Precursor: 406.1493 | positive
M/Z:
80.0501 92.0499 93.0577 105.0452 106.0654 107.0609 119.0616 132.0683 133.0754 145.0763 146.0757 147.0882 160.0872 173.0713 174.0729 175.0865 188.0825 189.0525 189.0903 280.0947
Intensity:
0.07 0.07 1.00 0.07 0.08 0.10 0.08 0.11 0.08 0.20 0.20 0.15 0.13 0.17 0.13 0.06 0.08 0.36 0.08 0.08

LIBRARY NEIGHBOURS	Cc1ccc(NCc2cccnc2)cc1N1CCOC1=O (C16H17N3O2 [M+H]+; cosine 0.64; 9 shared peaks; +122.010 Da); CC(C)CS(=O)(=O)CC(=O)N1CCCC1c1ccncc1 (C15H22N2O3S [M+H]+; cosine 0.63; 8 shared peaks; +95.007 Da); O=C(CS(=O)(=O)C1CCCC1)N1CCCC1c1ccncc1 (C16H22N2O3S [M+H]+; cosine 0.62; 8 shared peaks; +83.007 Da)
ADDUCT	[M+H]+
FORMULA	C19H18F3N5O2
PRECURSOR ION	C19H19F3N5O2+
SMILES	Cc1c(C(=O)NCc2cccc(OCC(F)(F)F)c2)nnn1Cc1ccncc1
NAME	5-methyl-1-[(pyridin-4-yl)methyl]-N-{[3-(2,2,2-trifluoroethoxy)phenyl]methyl}-1H-1,2,3-triazole-4-carboxamide
INSTRUMENT	Bruker timsTOF Pro 2
COLLISION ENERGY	40 eV
CCS	194.3
